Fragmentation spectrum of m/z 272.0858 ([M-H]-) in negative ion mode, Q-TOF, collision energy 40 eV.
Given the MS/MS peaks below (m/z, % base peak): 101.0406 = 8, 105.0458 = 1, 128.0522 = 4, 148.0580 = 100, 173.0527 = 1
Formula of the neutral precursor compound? C11H13F2N3O3
Note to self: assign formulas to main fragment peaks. 148.0580 C6H8F2NO-, 128.0522 C6H7FNO-, 101.0406 C5H6FO-
Fragment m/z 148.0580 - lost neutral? C5H4N2O2
Can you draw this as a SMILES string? O=C(O)Cn1ccc(NC(=O)C2(C(F)F)CCC2)n1
Library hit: 2-{3-[1-(difluoromethyl)cyclobutaneamido]-1H-pyrazol-1-yl}acetic acid
